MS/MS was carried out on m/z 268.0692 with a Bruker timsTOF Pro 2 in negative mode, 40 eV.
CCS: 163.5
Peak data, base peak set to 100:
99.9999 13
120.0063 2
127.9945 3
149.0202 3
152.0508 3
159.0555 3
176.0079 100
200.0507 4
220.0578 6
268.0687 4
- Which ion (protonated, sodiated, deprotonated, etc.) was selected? [M-H]-
- Mass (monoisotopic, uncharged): 269.0776
- Annotated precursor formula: C12H9F3N3O-
- Fragment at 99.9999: C4F2N-
- Suggest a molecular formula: C12H10F3N3O
- What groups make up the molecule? amide; benzene ring; pyrazole; trifluoromethyl
- Best-matching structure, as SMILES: Cc1ccc(C(=O)Nc2cc(C(F)(F)F)n[nH]2)cc1
